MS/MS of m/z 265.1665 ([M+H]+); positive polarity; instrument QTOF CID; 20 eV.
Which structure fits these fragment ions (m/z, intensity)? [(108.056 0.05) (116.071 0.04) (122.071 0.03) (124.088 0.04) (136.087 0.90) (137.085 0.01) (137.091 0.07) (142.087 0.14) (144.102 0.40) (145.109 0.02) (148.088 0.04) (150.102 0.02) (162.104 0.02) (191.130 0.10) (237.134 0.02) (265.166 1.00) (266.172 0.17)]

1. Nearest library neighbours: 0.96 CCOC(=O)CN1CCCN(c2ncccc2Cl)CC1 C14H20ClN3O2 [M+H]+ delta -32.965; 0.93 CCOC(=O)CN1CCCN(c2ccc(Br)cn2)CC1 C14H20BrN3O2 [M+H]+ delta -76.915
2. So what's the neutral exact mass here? 264.1586
3. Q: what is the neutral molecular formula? C13H20N4O2
4. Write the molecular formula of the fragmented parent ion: C13H21N4O2+
5. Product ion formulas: 144.102 C7H14NO2+; 142.087 C7H12NO2+; 136.087 C7H10N3+
6. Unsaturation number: 6
7. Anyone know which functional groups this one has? ester, tertiary amine
8. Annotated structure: CCOC(=O)CN1CCCN(c2cnccn2)CC1
